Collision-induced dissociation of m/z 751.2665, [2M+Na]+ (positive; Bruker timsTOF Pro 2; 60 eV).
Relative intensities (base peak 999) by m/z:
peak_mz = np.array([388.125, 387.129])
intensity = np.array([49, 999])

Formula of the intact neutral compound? C19H19F3N2O2.
